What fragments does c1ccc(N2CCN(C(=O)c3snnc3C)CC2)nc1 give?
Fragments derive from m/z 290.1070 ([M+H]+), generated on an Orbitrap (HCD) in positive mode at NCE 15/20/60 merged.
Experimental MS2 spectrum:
44.979:12 68.049:9 70.995:45 95.060:10 96.044:25 98.990:77 107.060:9 119.060:12 121.076:16 142.032:18 147.092:23 162.103:100 168.048:20 190.098:9 206.075:11 262.101:24
